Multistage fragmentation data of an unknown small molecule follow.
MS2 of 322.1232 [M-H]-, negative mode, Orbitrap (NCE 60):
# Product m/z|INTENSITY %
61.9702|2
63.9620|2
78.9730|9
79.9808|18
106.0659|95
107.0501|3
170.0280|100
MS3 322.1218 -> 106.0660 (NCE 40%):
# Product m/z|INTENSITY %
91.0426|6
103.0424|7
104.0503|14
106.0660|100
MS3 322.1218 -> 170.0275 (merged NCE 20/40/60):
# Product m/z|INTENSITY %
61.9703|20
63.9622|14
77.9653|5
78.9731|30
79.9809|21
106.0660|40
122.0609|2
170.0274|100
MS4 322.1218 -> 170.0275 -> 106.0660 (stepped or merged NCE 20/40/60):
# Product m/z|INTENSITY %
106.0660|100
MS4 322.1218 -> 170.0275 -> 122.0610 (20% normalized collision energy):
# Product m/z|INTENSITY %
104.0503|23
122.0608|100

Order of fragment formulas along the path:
C15H20N3O3S- -(C8H12N2O3S)-> C7H8N-
C15H20N3O3S- -(C8H12N2O)-> C7H8NO2S- -(O2S)-> C7H8N-
C15H20N3O3S- -(C8H12N2O)-> C7H8NO2S- -(OS)-> C7H8NO-
Question: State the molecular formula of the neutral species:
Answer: C15H21N3O3S
Question: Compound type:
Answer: Benzenoids > Benzene and substituted derivatives > Benzenesulfonamides
Question: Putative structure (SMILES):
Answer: Cc1ccc(S(=O)(=O)NC(=O)NN2CC3CCCC3C2)cc1
Question: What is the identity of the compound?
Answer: gliclazide
